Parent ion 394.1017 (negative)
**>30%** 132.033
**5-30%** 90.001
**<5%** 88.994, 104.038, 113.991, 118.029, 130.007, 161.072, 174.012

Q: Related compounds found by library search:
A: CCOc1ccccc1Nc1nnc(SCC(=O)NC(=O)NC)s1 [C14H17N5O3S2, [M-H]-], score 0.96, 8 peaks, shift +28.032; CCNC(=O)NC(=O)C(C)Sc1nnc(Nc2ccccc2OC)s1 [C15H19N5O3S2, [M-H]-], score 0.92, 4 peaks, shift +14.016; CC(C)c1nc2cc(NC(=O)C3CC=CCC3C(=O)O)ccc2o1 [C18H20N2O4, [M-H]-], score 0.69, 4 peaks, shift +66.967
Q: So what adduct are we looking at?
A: [M-H]-
Q: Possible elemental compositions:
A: C16H21N5O3S2 (+1.0 ppm), C11H23ClFN3O9 (-4.3 ppm), C13H17N9O4S (-8.7 ppm); 166 CHNOPSFCl formulas within 10 ppm
Q: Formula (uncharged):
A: C16H21N5O3S2
Q: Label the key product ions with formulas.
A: 90.001 C2H4NOS-
Q: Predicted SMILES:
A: CCOc1ccccc1Nc1nnc(SCC(=O)NC(=O)NC(C)C)s1
Q: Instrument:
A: Bruker timsTOF Pro 2
Q: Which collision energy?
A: 60 eV
Q: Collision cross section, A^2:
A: 200.4
